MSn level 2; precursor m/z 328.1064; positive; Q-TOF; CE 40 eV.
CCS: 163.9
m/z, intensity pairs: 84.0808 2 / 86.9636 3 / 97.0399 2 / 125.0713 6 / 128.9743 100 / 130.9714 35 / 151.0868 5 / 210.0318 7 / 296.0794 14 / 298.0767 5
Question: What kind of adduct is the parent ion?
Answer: [M+H]+
Question: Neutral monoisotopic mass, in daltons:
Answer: 327.0986
Question: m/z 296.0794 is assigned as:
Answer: C13H15ClN3O3+
Question: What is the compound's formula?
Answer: C14H18ClN3O4
Question: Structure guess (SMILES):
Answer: COCCN1C(=O)NC2CN(C(=O)c3ccoc3Cl)CCC21
